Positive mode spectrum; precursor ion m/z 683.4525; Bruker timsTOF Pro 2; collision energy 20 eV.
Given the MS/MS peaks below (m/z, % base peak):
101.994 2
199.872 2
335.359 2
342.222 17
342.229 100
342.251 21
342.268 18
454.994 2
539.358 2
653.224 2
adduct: [2M+H]+
neutral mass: 341.2216
formula: C19H27N5O
precursor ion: C38H55N10O2+
fragments: 342.229 C19H28N5O+
